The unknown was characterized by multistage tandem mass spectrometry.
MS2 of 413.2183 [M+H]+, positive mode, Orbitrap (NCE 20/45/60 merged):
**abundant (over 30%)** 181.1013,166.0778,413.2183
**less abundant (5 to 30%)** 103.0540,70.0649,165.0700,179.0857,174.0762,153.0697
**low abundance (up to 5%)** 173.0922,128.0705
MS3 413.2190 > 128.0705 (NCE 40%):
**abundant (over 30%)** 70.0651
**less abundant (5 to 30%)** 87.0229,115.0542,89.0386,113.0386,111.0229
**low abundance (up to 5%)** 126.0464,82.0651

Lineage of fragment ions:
C22H29N4O4+ -(C16H19N3O2)-> C6H10NO2+
- State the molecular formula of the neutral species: C22H28N4O4
- Likely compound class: Benzenoids > Benzene and substituted derivatives > Diphenylmethanes
- What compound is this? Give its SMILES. NC(N)=NCCCC(NC(=O)COCC(c1ccccc1)c1ccccc1)C(=O)O
